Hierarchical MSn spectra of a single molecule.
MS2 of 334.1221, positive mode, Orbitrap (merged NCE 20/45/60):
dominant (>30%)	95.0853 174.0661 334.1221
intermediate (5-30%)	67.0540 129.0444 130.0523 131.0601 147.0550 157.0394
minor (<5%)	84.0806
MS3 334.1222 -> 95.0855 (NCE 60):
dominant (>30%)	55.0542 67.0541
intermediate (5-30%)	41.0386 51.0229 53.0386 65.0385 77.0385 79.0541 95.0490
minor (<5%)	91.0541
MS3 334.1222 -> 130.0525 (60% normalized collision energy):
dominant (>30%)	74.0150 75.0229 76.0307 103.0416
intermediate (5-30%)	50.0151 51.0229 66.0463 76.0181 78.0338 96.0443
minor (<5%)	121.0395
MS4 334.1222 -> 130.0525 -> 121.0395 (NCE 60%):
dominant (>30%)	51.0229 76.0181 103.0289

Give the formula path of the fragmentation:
C16H20N3O3S+ -(C9H9N3O3S)-> C7H11+
C16H20N3O3S+ -(C8H14NO3S)-> C8H6N2+
{"adduct": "[M+H]+", "formula": "C16H19N3O3S", "smiles": "C1(C)(C)CC(NC(=O)c2ccnc3ccncc23)CCS1(=O)=O"}
